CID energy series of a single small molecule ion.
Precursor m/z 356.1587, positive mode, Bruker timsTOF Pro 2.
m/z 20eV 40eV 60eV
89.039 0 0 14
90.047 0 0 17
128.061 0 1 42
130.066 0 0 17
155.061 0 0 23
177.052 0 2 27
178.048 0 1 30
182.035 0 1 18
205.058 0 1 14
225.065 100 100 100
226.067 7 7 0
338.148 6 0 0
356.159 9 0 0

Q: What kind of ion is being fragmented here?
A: [M+H]+
Q: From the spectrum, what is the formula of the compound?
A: C17H20F3N3O2
Q: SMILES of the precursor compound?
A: OC1(CNCc2ccc(-n3ccc(C(F)(F)F)n3)cc2)CCOCC1
